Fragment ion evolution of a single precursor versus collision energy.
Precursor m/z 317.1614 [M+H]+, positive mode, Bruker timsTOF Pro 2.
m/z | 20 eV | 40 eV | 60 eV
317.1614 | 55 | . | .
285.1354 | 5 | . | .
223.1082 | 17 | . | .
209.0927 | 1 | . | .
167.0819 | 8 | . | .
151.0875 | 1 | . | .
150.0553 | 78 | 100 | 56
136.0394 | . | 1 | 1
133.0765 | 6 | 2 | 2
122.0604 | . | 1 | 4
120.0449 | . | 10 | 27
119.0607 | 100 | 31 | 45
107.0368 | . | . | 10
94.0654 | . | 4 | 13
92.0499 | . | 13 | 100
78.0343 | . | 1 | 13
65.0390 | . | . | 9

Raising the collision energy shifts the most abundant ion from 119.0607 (C7H7N2+) to 92.0499 (C6H6N+).
Fragments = 223.1082 C11H15N2O3+, 150.0553 C8H8NO2+, 120.0449 C7H6NO+, 119.0607 C7H7N2+, 94.0654 C6H8N+, 92.0499 C6H6N+, 78.0343 C5H4N+
Formula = C16H20N4O3
Smiles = COc1nc(C)ccc1C(=O)N1CC(OC)CC1c1ncc[nH]1
